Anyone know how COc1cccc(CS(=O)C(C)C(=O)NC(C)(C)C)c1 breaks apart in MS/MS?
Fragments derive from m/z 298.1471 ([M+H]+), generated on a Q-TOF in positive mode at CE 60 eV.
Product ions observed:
77.0395   24 (C6H5+)
78.0468   27 (C6H6+)
91.0550   100 (C7H7+)
106.0420   13 (C7H6O+)
121.0654   67 (C8H9O+)
137.0064   3 (C7H5OS+)
